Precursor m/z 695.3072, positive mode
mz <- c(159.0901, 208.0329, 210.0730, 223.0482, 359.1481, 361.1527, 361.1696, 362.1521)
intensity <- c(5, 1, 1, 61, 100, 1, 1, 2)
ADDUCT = [2M+Na]+
NEUTRAL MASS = 336.1586
FORMULA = C19H20N4O2
RDBE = 12
SMILES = CC(c1ccccn1)N(C)C(=O)CCc1nc2ccccc2c(=O)[nH]1
NAME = N-methyl-3-(4-oxo-3,4-dihydroquinazolin-2-yl)-N-[1-(pyridin-2-yl)ethyl]propanamide
INSTRUMENT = Bruker timsTOF Pro 2
COLLISION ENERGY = 60 eV
CCS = 241.6
